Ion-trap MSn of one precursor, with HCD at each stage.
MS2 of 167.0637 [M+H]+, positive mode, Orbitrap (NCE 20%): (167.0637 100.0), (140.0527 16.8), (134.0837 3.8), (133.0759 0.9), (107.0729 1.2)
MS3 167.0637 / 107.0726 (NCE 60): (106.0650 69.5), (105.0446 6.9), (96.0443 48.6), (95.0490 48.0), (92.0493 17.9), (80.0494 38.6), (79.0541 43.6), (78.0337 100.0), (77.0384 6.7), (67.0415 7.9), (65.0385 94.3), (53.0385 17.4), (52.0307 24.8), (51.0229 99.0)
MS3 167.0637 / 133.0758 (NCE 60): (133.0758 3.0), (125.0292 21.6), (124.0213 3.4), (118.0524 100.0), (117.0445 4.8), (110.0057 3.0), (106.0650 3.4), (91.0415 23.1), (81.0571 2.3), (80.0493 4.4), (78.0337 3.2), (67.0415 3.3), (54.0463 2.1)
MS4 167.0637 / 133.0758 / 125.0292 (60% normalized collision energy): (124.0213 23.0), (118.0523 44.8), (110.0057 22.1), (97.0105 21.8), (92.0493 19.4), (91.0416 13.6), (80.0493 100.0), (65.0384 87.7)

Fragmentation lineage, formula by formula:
C8H11N2S+, minus CH2NS gives C7H9N+
C8H11N2S+, minus H2S gives C8H9N2+
Assigned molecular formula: C8H10N2S
Molecule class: Pyridines and derivatives
Structure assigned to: ethionamide
Q: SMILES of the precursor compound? CCc1cc(C(=N)S)ccn1
